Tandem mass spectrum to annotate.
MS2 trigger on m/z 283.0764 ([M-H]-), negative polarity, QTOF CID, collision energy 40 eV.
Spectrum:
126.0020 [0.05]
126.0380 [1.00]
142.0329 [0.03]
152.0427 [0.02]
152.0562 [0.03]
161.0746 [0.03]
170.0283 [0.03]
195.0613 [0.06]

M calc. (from [M-H]-): 283.0764 + 1.0073 = 284.0837 Da
Of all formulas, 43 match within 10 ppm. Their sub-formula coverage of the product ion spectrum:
C12H16N2O4S +2.1 ppm, 100%
C13H12N6S -2.6 ppm, 97%
C7H11F3N6O3 -2.8 ppm, 100%
C9H14F2N2O6 +5.9 ppm, 100%
C10H13FN6OS -6.6 ppm, 100%
On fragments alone C12H16N2O4S and C7H11F3N6O3 are a draw. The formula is C12H16N2O4S (+2.1 ppm, RDBE 6).
Assigned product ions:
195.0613 C9H11N2OS-, loss of C3H4O3
142.0329 C6H8NOS-, loss of C6H7NO3
126.0380 C6H8NS-, loss of C6H7NO4
Substructures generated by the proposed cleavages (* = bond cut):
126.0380 *c1csc(C(C)C)n1
Solution: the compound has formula C12H16N2O4S and SMILES CC(C)c1nc(C(=O)N2CCOC(C(=O)O)C2)cs1.
